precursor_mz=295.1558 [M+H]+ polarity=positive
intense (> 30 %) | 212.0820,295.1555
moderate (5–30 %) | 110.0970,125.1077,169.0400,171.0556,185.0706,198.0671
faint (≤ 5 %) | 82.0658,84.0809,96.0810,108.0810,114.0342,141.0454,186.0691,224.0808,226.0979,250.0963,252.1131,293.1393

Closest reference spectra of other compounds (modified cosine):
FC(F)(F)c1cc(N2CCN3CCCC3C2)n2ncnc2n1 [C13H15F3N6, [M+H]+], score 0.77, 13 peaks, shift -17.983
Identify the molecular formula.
C17H18N4O
Compute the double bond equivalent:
11
Present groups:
tertiary amine, benzene ring, piperazine, pyrrolidine, furan, pyrimidine
Proposed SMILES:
c1ccc2c(c1)oc1c(N3CCN4CCCC4C3)ncnc12
Which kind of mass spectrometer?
Bruker timsTOF Pro 2
Collision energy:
stepped 20/40/60 eV
CCS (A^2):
170.4
